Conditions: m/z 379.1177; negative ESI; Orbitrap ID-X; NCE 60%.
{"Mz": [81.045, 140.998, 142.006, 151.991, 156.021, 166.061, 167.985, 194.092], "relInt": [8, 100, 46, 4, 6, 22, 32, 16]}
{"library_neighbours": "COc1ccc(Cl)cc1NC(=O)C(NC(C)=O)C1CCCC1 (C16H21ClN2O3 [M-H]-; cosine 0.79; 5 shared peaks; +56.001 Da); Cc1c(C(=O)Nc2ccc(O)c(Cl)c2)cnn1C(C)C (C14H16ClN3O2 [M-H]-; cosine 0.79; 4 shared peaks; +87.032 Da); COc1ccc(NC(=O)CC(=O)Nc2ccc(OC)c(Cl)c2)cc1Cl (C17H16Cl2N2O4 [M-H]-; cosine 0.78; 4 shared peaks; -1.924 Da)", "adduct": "[M-H]-", "formula": "C17H21ClN4O4", "rdbe": "9", "smiles": "COc1ccc(Cl)cc1NC(=O)CN1CCC2(CC1)NC(=O)N(C)C2=O"}
